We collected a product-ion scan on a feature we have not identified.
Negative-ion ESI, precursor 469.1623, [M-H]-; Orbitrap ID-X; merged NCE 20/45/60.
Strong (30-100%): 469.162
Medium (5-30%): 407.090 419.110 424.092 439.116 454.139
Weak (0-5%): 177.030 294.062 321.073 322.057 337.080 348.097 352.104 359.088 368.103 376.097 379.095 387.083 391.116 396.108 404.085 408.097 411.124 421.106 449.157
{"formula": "C22H23FN6O5", "groups": "lactam, methoxy, aniline nitrogen, benzene ring, pyridine, pyrimidine, aryl fluoride", "smiles": "c1(F)cnc(Nc2cc(OC)c(OC)c(OC)c2)nc1Nc1ccc2c(n1)NC(=O)C(C)(C)O2"}
